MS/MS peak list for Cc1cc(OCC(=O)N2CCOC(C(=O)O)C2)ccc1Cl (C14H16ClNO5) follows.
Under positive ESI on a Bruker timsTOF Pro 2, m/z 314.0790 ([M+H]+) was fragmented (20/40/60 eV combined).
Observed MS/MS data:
Tall [>30%]: 86.061 [C4H8NO+] 125.016 [C7H6Cl+] 144.066 [C6H10NO3+] 155.026 [C8H8ClO+] 268.075 [C13H15ClNO3+] 314.080 [C14H17ClNO5+]. Medium [5-30%]: 91.055 [C7H7+] 98.061 [C5H8NO+] 127.032 [C7H8Cl+] 127.064 [C6H9NO2+] 128.071 [C6H10NO2+] 240.079 [C12H15ClNO2+].
